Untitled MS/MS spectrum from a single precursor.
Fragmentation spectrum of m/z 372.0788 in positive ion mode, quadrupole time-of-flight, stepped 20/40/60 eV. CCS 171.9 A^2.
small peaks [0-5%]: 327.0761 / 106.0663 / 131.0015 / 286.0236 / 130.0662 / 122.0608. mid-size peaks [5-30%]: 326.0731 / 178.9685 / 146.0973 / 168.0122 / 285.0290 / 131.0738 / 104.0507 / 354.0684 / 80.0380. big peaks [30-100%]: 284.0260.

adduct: [M+H]+
neutral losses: CH2O2 (formic acid (or H2O + CO)) to 326.0731, C4H8O2 (C4H8O2) to 284.0260
formula: C15H18ClN3O4S
smiles: CCC(Cc1ccc(NS(=O)(=O)c2c(Cl)cnn2C)cc1)C(=O)O
